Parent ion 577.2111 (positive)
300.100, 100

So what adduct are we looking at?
[2M+Na]+
Molecular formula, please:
C18H15NO2
Exercise: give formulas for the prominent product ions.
300.100 C18H15NNaO2+
Instrument:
Bruker timsTOF Pro 2
Energy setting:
20/40/60 eV combined
CCS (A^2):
237.1
